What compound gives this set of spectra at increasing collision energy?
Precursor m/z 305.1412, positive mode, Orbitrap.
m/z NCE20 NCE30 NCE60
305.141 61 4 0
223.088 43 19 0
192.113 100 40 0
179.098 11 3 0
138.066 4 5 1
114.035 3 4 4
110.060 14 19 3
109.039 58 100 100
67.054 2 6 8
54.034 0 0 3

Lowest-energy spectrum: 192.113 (C10H14N3O+) on top. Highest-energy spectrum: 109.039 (C5H5N2O+) on top.
Determine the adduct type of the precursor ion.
[M+H]+
Determine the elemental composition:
C15H17FN4O2
What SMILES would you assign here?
n1cc(F)ccc1OCC1CCN(C(=O)c2ccnn2C)C1
Name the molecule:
5-fluoro-2-{[1-(1-methyl-1H-pyrazole-5-carbonyl)pyrrolidin-3-yl]methoxy}pyridine
